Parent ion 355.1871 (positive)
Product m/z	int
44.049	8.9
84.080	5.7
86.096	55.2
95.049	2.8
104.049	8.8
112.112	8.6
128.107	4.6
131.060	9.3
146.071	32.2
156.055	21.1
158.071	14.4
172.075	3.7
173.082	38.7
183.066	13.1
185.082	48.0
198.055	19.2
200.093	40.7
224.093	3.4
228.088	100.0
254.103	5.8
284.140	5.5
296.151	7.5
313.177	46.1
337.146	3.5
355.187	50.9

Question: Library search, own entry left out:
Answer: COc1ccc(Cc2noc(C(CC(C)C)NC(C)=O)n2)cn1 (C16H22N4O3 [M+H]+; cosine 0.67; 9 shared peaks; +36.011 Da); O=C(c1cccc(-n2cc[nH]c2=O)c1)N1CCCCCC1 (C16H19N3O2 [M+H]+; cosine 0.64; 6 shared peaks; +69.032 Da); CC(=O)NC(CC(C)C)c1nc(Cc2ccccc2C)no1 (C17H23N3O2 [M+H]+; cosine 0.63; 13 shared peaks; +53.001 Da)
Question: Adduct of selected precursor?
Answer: [M+H]+
Question: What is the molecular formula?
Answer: C18H22N6O2
Question: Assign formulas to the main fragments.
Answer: 313.177 C16H21N6O+; 228.088 C11H10N5O+; 86.096 C5H12N+
Question: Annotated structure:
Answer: CC(=O)NC(CC(C)C)c1nc(Cc2nncn2-c2ccccc2)no1
Question: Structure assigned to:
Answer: N-[(1S)-3-methyl-1-{3-[(4-phenyl-4H-1,2,4-triazol-3-yl)methyl]-1,2,4-oxadiazol-5-yl}butyl]acetamide
Question: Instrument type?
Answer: Orbitrap ID-X
Question: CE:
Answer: stepped or merged NCE 20/30/60
